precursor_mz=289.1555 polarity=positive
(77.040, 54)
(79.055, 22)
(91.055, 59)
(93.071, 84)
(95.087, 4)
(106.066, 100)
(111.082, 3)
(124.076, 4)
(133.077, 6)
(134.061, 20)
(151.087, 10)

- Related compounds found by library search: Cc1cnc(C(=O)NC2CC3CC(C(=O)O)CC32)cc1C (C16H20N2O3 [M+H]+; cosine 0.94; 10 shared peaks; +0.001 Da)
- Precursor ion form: [M+H]+
- Give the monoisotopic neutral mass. 288.1474
- Possible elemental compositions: C9H20N8OS (+0.5 ppm), C16H20N2O3 (+2.9 ppm), C14H22F2N2S (+3.6 ppm), C13H24ClF3O (+5.0 ppm), C11H18F2N6O (-9.7 ppm); 21 CHNOPSFCl formulas within 10 ppm
- Which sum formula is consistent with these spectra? C16H20N2O3
- What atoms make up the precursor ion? C16H21N2O3+
- Which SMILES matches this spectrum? CCc1cccc(C(=O)NC2CC3CC(C(=O)O)CC32)n1
- Which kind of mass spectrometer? Bruker timsTOF Pro 2
- Which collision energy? 40 eV
- CCS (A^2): 174.6
